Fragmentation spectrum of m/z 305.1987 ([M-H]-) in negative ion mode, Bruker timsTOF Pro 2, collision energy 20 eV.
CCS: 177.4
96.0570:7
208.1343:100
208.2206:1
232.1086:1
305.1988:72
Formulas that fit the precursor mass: C16H26N4O2 (+1.3 ppm), C16H34OS2 (+2.8 ppm), C15H30O6 (+5.7 ppm), C14H25F3N4 (+9.3 ppm); 11 CHNOPSFCl formulas within 10 ppm
What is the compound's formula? C16H26N4O2
PRECURSOR_FORMULA: C16H25N4O2-
Candidate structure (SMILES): Cn1cc(NC(=O)C2(CC(=O)NC(C)(C)C)CCCC2)cn1
